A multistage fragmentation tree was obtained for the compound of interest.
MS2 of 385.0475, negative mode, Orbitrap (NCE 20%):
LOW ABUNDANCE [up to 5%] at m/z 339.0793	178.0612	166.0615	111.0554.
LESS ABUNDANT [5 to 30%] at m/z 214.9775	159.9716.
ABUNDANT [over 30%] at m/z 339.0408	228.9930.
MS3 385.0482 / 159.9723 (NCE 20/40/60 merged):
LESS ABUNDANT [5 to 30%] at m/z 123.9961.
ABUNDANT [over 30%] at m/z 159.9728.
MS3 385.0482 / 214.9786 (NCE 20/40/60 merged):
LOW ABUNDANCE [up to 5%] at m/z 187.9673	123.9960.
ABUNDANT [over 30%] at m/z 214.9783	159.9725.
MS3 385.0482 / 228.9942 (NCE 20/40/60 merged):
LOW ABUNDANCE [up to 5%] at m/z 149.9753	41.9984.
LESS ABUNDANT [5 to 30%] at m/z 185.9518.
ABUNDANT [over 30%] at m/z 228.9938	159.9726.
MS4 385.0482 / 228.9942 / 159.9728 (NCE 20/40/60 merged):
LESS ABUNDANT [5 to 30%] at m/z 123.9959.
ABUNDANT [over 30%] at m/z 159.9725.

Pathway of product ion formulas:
C15H15Cl2N4O4-, minus C9H11N3O4 gives C6H4Cl2N-
C15H15Cl2N4O4-, minus C7H10N2O3 gives C8H5Cl2N2O-
C15H15Cl2N4O4-, minus C6H8N2O3 gives C9H7Cl2N2O-, minus C3H3NO gives C6H4Cl2N-
ADDUCT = [M+HCOO]-
FORMULA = C14H14Cl2N4O2
SMILES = Cc1noc(C2CN(CC(=O)Nc3ccc(Cl)c(Cl)c3)C2)n1
